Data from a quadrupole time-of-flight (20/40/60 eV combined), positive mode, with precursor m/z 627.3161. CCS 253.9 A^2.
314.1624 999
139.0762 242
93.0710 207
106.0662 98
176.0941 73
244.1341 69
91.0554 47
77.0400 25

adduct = [2M+H]+
formula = C16H19N5O2
diagnostic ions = 91.0554 = benzyl/tropylium, 77.0400 = phenyl
name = N-{4-[(1H-1,2,3,4-tetrazol-5-yl)methyl]phenyl}-6-oxaspiro[2.5]octane-1-carboxamide
smiles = O=C(Nc1ccc(Cc2nnn[nH]2)cc1)C1CC12CCOCC2
